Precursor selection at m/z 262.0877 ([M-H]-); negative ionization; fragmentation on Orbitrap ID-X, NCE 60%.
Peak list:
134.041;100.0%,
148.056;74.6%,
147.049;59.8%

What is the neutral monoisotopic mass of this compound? 263.0958. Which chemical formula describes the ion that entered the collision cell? C14H13FNO3-. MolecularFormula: C14H14FNO3. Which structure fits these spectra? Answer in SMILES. c12cccc(F)c1N(CC(C)C)C(=O)C2=CC(=O)O.
